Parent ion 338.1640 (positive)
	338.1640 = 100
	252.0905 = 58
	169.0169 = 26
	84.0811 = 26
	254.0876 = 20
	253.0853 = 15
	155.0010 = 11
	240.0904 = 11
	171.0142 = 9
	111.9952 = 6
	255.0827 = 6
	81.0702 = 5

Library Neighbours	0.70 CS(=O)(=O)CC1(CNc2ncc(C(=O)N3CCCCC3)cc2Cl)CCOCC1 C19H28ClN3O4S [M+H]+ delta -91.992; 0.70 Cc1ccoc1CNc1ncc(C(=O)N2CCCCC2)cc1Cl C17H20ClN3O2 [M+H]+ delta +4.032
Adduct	[M+H]+
Candidate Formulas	C17H24ClN3O2 (+3.0 ppm), C12H24FN5O3S (-4.9 ppm), C11H23N5O7 (-9.0 ppm); 37 CHNOPSFCl formulas within 10 ppm
Formula	C17H24ClN3O2
Fragments	252.0905 C12H15ClN3O+; 240.0904 C11H15ClN3O+; 169.0169 C7H6ClN2O+; 155.0010 C6H4ClN2O+; 111.9952 C5H3ClN+; 84.0811 C5H10N+; 81.0702 C6H9+
Smiles	O=C(c1cnc(NCCC2CCCO2)c(Cl)c1)N1CCCCC1
Instrument	Bruker timsTOF Pro 2
Collision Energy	20/40/60 eV combined
Ccs	184.8
